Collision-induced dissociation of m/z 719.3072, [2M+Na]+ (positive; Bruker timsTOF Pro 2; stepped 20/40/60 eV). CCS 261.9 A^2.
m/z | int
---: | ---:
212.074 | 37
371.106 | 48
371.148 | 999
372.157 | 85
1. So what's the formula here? C20H20N4O2
2. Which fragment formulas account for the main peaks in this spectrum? 371.148 C20H20N4NaO2+
